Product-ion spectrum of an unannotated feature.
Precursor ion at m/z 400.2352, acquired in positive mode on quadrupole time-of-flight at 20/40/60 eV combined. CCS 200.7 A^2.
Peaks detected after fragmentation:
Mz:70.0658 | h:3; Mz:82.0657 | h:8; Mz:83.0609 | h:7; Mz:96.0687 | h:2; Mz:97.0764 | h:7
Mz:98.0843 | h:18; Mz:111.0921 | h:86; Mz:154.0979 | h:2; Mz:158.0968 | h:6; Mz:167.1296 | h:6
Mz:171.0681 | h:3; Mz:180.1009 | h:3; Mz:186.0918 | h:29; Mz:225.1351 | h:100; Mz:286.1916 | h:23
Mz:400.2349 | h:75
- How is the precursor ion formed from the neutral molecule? [M+H]+
- Enter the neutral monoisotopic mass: 399.2270
- What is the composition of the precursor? C21H30N5O3+
- Which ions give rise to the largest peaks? 225.1351 C10H17N4O2+; 186.0918 C12H12NO+; 111.0921 C6H11N2+
- Which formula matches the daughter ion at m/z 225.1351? C10H17N4O2+
- m/z 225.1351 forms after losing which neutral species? C11H13NO
- Formula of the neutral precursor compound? C21H29N5O3
- Rings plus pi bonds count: 10
- What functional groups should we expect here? amide, methoxy, tertiary amine, benzene ring, piperazine
- Suggested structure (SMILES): N1(CC(=O)N2c3ccccc3CCC2C)CCN(Cc2nc(COC)no2)CC1
